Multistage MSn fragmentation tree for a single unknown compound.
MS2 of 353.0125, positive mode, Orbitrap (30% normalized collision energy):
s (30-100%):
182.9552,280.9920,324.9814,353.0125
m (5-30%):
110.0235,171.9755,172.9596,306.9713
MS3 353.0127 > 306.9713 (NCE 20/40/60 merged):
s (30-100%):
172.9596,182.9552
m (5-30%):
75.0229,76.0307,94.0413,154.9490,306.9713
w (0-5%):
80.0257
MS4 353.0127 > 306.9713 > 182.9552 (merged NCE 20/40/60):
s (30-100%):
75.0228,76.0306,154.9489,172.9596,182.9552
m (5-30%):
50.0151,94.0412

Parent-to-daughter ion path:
C14H14BrN2O4+ -(C2H6O)-> C12H8BrN2O3+
Q: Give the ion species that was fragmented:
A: [M+H]+
Q: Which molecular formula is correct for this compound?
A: C14H13BrN2O4
Q: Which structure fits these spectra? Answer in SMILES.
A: CCOC(=O)c1nn(-c2cccc(Br)c2)c(=O)cc1OC
